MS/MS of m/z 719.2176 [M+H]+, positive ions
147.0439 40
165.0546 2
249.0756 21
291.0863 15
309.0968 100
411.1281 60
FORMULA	C34H38O17
DIAGNOSTIC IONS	147.0439 = coumaroyl acylium
GROUPS	ester; phenol; alcohol; methoxy; glycoside; benzene ring
NAME	Aloenin B
SMILES	COc1cc(-c2c(C)cc(OC3OC(CO)C(O)C(O)C3O)cc2OC2OC(CO)C(O)C(O)C2OC(=O)C=Cc2ccc(O)cc2)oc(=O)c1
MAIN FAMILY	Asphodelaceae
INSTRUMENT	Orbitrap ID-X
COLLISION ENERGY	NCE 15
